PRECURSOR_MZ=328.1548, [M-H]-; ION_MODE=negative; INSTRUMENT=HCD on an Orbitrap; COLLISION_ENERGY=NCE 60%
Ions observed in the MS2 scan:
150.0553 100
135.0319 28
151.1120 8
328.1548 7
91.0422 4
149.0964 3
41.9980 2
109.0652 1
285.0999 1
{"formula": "C19H23NO4", "smiles": "COC(=O)c1ccc(NC(=O)C23CCC(C)(C(=O)C2)C3(C)C)cc1", "name": "methyl 4-{[(4,7,7-trimethyl-3-oxobicyclo[2.2.1]hept-1-yl)carbonyl]amino}benzoate"}
